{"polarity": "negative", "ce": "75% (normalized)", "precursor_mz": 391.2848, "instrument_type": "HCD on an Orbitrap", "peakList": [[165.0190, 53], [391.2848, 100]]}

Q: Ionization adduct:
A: [M-H]-
Q: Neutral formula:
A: C24H40O4
Q: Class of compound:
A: Lipids and lipid-like molecules > Steroids and steroid derivatives > Bile acids, alcohols and derivatives
Q: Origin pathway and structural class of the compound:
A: Terpenoids / Steroids / Cholane steroids
Q: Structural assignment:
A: CC(CCC(=O)O)C1CCC2C3C(O)CC4CC(O)CCC4(C)C3CCC12C
